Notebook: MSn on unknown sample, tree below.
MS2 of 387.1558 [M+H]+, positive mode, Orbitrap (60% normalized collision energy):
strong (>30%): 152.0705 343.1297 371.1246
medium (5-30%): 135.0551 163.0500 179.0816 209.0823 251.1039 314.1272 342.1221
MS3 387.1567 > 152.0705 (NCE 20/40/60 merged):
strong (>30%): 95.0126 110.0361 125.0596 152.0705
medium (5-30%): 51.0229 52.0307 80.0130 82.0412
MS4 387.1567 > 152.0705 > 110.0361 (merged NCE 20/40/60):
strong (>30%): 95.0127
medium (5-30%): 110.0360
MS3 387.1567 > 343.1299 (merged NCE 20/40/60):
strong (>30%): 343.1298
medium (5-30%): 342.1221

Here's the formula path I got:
C21H19N6O2+ -(C2H4O)-> C19H15N6O+
1. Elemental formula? C21H18N6O2
2. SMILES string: COc1ccc(-c2nc3c4cnn(-c5ccccc5C)c4ncn3n2)cc1OC
